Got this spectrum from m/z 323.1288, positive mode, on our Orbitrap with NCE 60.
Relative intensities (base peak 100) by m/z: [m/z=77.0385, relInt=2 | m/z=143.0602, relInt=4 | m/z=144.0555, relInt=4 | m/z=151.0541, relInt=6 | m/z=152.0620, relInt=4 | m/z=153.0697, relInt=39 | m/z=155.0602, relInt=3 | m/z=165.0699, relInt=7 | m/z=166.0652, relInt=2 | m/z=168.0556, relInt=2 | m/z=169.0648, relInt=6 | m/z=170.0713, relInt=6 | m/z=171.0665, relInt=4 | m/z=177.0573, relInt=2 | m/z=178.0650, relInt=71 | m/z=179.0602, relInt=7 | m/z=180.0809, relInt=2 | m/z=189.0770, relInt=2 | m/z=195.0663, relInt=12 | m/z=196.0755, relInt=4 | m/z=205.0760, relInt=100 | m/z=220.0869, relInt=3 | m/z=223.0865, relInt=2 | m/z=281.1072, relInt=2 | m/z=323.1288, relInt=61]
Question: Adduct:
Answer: [M+H]+
Question: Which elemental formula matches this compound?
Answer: C21H14N4
Question: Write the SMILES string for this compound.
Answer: c1ccc(-c2nc3nccc(-c4cccc5ccccc45)n3n2)cc1
